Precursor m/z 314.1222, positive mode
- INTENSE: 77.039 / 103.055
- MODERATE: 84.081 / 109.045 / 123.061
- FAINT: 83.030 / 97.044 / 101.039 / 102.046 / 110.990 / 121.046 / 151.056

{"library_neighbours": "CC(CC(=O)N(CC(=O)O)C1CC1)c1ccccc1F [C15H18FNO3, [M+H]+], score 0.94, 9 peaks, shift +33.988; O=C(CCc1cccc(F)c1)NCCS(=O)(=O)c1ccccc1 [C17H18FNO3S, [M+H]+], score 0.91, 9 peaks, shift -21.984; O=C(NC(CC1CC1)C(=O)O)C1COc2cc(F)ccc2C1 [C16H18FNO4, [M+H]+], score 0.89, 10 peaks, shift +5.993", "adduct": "[M+H]+", "candidate_formulas": "C15H20FNO3S (+0.4 ppm), C12H21F2NO4S (-3.2 ppm), C14H19NO7 (-3.9 ppm), C12H19ClF3N3O (-6.2 ppm), C13H20ClN5S (+6.8 ppm); 37 CHNOPSFCl formulas within 10 ppm", "formula": "C15H20FNO3S", "diagnostic_ions": "109.045 = fluorobenzyl, 77.039 = phenyl", "smiles": "CC1(C)CN(C(=O)CCc2cccc(F)c2)CCS1(=O)=O", "instrument": "Bruker timsTOF Pro 2", "collision_energy": "60 eV", "ccs": "170.6"}
